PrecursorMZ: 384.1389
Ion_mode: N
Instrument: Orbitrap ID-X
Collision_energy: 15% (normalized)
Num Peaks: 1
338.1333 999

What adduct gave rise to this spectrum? [M+HCOO]-
Monoisotopic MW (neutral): 339.1405
Determine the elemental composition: C19H21N3OS
Structure, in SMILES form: CCC(C(=O)NCCc1ncc(-c2cccs2)[nH]1)c1ccccc1
